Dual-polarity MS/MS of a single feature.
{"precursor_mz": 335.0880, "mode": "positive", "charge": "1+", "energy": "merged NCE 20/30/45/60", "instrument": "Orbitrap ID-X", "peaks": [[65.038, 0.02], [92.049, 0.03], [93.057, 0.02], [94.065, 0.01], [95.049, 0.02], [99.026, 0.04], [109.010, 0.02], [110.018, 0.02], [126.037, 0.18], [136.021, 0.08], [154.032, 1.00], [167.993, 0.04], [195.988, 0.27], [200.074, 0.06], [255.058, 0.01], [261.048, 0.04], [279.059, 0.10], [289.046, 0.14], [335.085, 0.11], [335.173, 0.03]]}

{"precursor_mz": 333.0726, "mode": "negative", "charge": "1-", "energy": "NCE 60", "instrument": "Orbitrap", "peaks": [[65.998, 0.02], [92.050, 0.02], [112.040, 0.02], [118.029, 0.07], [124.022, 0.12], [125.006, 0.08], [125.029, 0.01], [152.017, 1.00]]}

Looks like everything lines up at 334.0807 from 335.0880 as [M+H]+, 334.0799 from 333.0726 as [M-H]- neutral.
What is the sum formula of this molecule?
C16H18N2O2S2
Write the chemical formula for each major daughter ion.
from the [M-H]- precursor, 152.017 C7H6NOS-; 125.006 C6H5OS-; 124.022 C6H6NS-
Tentative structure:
CCOC(=O)c1c(NC(=S)Nc2ccccc2)sc(C)c1C
